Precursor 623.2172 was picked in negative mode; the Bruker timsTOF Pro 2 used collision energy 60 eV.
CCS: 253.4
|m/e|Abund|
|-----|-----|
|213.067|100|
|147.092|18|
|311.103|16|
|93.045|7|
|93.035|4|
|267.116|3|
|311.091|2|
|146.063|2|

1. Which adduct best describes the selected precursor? [2M-H]-
2. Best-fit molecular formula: C17H16N2O4
3. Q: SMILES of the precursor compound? O=C(O)C1CCN(C(=O)c2ccccc2Oc2cccnc2)C1
